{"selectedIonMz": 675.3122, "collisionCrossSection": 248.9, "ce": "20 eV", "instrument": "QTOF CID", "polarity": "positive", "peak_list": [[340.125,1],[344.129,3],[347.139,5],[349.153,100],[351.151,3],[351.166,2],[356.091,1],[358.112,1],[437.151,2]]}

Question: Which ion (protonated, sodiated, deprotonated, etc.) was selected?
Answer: [2M+Na]+
Question: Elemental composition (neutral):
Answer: C19H22N2O3
Question: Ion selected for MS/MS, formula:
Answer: C38H44N4NaO6+
Question: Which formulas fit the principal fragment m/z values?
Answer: 349.153 C19H22N2NaO3+
